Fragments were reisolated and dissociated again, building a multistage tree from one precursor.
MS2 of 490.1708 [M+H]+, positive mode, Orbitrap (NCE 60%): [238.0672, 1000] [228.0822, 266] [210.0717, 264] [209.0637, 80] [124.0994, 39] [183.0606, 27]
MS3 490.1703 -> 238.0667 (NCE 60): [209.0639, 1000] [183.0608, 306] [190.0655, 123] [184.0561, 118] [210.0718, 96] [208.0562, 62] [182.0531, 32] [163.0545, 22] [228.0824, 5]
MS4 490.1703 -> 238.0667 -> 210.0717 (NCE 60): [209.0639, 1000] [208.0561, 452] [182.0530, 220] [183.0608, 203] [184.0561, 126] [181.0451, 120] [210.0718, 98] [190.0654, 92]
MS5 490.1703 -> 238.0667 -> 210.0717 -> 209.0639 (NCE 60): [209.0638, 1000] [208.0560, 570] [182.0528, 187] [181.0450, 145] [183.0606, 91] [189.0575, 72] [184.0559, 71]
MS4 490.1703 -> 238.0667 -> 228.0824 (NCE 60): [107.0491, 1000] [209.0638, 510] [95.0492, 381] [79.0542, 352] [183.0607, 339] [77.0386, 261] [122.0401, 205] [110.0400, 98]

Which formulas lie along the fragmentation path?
C26H25FN5O2S+ -(C11H16N4OS)-> C15H9FNO+ -(CO)-> C14H9FN+ -(H)-> C14H8FN+
{"formula": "C26H24FN5O2S", "smiles": "O=C(c1ccc2c(ccn2-c2ccc(F)cc2)c1)N1CC(N2CCN(C(=O)c3nccs3)CC2)C1"}
